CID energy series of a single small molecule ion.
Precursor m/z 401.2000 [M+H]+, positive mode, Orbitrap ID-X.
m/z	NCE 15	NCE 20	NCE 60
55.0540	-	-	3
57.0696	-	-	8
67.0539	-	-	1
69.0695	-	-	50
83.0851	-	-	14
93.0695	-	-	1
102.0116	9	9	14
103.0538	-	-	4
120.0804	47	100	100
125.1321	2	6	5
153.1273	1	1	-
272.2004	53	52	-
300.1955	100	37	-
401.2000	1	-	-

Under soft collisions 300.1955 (C19H26NO2+) leads; under hard collisions 120.0804 (C8H10N+) leads.
Q: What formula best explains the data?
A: C21H28N4O2S
Q: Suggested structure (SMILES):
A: CC(C)C1CCC(C(=O)NC(Cc2ccccc2)C(=O)Nc2nncs2)CC1
